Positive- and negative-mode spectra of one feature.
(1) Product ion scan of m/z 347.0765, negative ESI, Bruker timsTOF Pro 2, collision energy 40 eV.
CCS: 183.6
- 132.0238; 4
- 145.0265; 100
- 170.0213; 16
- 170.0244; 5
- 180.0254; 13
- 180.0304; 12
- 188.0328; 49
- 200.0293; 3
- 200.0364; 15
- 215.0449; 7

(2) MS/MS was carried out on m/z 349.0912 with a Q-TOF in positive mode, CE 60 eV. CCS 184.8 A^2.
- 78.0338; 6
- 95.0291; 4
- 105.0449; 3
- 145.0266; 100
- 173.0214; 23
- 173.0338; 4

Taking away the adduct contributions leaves 348.0838 from 347.0765 as [M-H]-; 348.0839 from 349.0912 as [M+H]+.
Question: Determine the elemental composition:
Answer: C16H11F3N4O2
Question: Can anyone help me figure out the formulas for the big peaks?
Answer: from the [M+H]+ precursor, 173.0214 C8H4F3O+; 145.0266 C7H4F3+; 78.0338 C5H4N+
Question: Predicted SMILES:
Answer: O=C(NCc1nc(-c2ccccn2)no1)c1ccc(C(F)(F)F)cc1
